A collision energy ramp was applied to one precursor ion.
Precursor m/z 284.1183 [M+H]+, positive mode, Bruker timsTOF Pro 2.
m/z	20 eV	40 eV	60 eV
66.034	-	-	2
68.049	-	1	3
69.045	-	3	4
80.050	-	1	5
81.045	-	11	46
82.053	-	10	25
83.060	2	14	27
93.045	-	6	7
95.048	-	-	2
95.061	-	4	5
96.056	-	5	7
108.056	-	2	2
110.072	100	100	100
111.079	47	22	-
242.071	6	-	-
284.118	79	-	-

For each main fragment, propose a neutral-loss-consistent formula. 110.072 C5H8N3+; 83.060 C4H7N2+; 82.053 C4H6N2+; 81.045 C4H5N2+
MolecularFormula: C11H17N5O2S
Structure, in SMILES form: CC(C)n1cc(S(=O)(=O)N(C)c2ccn(C)n2)cn1
